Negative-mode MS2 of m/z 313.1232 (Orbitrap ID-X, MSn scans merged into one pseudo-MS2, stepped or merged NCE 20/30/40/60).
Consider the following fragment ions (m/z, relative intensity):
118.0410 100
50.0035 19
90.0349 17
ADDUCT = [M-H]-
CANDIDATE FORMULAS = C22H18O2 (-0.6 ppm), C15H18N6S (-2.8 ppm), C19H19FO3 (-4.3 ppm), C13H27ClO4S (-4.4 ppm); 26 CHNOPSFCl formulas within 5 ppm
FORMULA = C15H18N6S
SMILES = S=c1[nH]nc(Cn2nnc3ccccc32)n1C1CCCCC1
NAME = 5-(1H-1,2,3-benzotriazol-1-ylmethyl)-4-cyclohexyl-2,4-dihydro-3H-1,2,4-triazole-3-thione
